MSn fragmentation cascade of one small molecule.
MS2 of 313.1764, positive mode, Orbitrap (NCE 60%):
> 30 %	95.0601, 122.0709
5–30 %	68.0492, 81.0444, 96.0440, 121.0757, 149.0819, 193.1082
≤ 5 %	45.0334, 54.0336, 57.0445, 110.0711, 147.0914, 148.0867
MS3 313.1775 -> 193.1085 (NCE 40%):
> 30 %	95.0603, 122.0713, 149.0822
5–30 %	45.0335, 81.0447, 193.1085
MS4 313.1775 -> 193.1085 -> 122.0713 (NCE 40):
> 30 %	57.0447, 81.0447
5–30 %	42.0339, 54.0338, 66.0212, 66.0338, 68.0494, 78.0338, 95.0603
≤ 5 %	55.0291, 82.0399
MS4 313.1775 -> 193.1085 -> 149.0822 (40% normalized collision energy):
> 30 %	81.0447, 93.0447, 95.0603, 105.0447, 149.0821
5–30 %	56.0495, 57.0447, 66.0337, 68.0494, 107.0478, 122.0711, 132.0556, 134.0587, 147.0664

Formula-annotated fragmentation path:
C16H21N6O+ -(C7H8N2)-> C9H13N4O+ -(C3H5NO)-> C6H8N3+
C16H21N6O+ -(C7H8N2)-> C9H13N4O+ -(C2H4O)-> C7H9N4+
Which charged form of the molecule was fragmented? [M+H]+
What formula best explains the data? C16H20N6O
What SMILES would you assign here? n1c(C(=O)N2CCN(c3ccccn3)CC2)cc(C)nc1NC
